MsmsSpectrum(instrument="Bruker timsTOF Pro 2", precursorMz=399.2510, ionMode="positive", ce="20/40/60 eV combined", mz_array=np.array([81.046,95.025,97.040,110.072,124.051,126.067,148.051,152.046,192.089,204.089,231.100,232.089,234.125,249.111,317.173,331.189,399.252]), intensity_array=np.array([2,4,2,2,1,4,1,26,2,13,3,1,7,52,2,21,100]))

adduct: [M+H]+
formula: C21H30N6O2
fragments: 331.189 C16H23N6O2+; 249.111 C10H13N6O2+; 152.046 C6H6N3O2+
smiles: Cc1c(NC(=O)c2cnn(CC(=O)NC3CCCCC3)c2)cnn1C1CCCC1
